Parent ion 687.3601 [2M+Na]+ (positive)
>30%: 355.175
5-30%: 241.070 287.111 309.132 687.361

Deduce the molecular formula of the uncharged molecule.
C17H24N4O3
Q: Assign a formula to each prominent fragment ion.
355.175 C17H24N4NaO3+; 309.132 C15H18N4NaO2+; 287.111 C12H16N4NaO3+
Annotation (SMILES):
CCOC(=O)c1c(C)nn2c(=O)cc(CN(C)C(C)C3CC3)[nH]c12
Instrument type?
Bruker timsTOF Pro 2
Which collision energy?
20/40/60 eV combined
Collision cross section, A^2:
287.9
